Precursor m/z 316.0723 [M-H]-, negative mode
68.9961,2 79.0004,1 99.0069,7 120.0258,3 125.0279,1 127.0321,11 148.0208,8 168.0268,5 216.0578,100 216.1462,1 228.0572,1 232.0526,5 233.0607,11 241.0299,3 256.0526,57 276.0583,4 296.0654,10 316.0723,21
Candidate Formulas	C13H11F4N3O2 (+2.6 ppm), C10H18ClF2N3O2S (+6.1 ppm), C11H19F3NO2PS (-9.6 ppm), C13H17ClFN3OS (+9.7 ppm); 63 CHNOPSFCl formulas within 10 ppm
Formula	C13H11F4N3O2
Fragments	296.0654 C13H9F3N3O2-; 256.0526 C13H7FN3O2-; 216.0578 C11H7FN3O-; 148.0208 C8H3FNO-; 99.0069 C2H2F3O-
Neutral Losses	FH (hydrogen fluoride) to 296.0654
Smiles	Cc1cc(C(=O)Nc2ccc(F)cc2OCC(F)(F)F)[nH]n1
Instrument	Bruker timsTOF Pro 2
Collision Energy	20 eV
Ccs	163.8
